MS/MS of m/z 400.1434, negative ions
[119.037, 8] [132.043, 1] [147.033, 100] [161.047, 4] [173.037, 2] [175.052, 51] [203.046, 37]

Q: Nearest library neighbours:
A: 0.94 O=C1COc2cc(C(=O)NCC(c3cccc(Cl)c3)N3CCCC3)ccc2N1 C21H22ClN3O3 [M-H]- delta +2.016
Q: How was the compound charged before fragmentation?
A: [M-H]-
Q: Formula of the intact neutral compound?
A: C21H24ClN3O3
Q: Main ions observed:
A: 203.046 C10H7N2O3-; 175.052 C9H7N2O2-
Q: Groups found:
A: amide, lactam, tertiary amine, benzene ring, aryl chloride
Q: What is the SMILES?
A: CCN(CC)C(CNC(=O)c1ccc2c(c1)OCC(=O)N2)c1ccccc1Cl
Q: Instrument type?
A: Bruker timsTOF Pro 2
Q: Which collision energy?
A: 60 eV
Q: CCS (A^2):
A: 206.0
